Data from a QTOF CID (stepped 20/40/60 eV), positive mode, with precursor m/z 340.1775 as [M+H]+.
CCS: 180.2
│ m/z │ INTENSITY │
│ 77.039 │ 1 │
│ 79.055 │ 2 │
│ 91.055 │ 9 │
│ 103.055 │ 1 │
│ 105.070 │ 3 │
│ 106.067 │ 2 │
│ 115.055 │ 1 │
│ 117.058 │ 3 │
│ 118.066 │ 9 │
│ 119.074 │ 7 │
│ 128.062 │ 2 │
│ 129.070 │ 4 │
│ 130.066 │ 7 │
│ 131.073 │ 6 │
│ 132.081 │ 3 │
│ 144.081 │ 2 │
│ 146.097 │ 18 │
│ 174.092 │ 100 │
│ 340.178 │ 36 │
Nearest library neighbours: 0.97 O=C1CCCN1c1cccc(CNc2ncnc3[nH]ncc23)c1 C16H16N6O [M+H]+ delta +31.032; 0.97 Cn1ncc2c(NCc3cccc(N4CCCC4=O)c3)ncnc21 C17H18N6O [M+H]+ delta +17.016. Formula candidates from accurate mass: C18H21N5O2 (+2.1 ppm), C18H29NOS2 (+3.4 ppm), C17H25NO6 (+6.0 ppm), C23H21N3 (-9.8 ppm); 33 CHNOPSFCl formulas within 10 ppm. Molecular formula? C18H21N5O2. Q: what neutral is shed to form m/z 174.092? C7H10N4O. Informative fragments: 91.055 = benzyl/tropylium. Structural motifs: amide, lactam, benzene ring, pyrimidine. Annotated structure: CNc1nc(C)cc(C(=O)NCc2cccc(N3CCCC3=O)c2)n1.
